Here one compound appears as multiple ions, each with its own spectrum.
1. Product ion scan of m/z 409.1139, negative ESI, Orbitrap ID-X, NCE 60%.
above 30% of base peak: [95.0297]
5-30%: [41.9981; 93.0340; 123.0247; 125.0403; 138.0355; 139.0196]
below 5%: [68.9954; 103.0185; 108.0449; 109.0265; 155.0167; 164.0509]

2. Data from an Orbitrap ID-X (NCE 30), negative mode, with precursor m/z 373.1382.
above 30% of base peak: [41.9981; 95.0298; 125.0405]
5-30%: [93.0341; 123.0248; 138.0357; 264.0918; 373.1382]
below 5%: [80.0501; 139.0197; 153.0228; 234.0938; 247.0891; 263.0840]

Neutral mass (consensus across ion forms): 374.1445 from 409.1139 as [M+Cl]-, 374.1455 from 373.1382 as [M-H]-
{"formula": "C20H20F2N2O3", "fragments": "from the [M-H]- precursor, 264.0918 C13H13FN2O3-; 125.0405 C7H6FO-; 123.0248 C7H4FO-; 95.0298 C6H4F-; 41.9981 CNO-", "smiles": "O=C(NOCc1ccc(F)cc1)C1CCCN(C(=O)c2ccc(F)cc2)C1"}
